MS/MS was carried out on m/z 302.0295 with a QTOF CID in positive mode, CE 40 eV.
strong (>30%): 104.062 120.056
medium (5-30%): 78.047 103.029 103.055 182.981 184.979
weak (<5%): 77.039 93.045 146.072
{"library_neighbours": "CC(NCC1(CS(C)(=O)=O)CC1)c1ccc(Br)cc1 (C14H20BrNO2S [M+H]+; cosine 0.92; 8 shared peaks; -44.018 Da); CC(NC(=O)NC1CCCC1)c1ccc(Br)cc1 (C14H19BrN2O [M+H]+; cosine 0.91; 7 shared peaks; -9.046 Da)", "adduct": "[M+H]+", "neutral_mass": "301.0215", "formula": "C14H12BrN3", "precursor_ion": "C14H13BrN3+", "fragments": "120.056 C6H6N3+; 104.062 C8H8+; 103.055 C8H7+", "diagnostic_ions": "77.039 = phenyl", "smiles": "CC(Nc1ccc(C#N)cn1)c1ccccc1Br"}
